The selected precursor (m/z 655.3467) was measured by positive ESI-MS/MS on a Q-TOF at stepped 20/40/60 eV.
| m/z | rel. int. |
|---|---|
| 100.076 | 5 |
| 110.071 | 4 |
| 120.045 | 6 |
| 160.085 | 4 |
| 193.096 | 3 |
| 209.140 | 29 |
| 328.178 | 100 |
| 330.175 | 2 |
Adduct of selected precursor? [2M+H]+. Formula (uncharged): C17H21N5O2. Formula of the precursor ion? C34H43N10O4+. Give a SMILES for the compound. n1cccc(CC(=O)N2CC(OC)CC2c2nc(C3CC3)n[nH]2)c1.
